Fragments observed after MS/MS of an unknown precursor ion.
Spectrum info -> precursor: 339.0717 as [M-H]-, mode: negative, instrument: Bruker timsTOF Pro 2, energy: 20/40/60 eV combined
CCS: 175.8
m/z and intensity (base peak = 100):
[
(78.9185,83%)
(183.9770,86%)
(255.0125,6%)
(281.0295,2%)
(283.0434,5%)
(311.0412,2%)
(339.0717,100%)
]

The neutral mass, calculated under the [M-H]- assumption, is 339.0717 + 1.0073 = 340.0790 Da.
Elemental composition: C15H21BrN2O2, +1.0 ppm, RDBE 6.
The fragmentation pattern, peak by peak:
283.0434 C12H16BrN2O-, loss of C3H4O
255.0125 C10H12BrN2O-, loss of C5H8O
183.9770 C7H7BrN-, loss of C8H13NO2
78.9185 Br-, loss of C15H20N2O2; bromide
Substructure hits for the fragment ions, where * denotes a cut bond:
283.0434 *N(CC(=O)Nc1ccc(Br)cc1C)C1CC1
255.0125 *CN(*)CC(=O)Nc1ccc(Br)cc1C
183.9770 *Nc1ccc(Br)cc1C
We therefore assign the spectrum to Cc1cc(Br)ccc1NC(=O)CN(CCCO)C1CC1, a compound of formula C15H21BrN2O2.
